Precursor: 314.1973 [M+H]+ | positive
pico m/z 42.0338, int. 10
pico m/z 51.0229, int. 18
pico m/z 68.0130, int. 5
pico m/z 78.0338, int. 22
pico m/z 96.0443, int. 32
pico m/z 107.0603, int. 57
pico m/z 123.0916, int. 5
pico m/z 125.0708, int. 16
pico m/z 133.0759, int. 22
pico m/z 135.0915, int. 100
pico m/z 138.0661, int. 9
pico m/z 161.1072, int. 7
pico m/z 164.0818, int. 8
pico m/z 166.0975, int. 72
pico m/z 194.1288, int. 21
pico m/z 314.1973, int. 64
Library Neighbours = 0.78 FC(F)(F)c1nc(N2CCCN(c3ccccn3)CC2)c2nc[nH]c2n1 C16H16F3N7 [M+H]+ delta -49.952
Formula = C17H23N5O
Fragments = 194.1288 C10H16N3O+, 166.0975 C8H12N3O+, 135.0915 C8H11N2+, 133.0759 C8H9N2+, 125.0708 C6H9N2O+, 107.0603 C6H7N2+, 78.0338 C5H4N+, 51.0229 C4H3+
Groups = pyridine, pyrimidine
Smiles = CCOc1cc(N2CCCN(c3ccccn3)CC2)nc(C)n1
Instrument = Orbitrap ID-X, MSn scans merged into one pseudo-MS2
Collision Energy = stepped or merged NCE 20/40/45/60
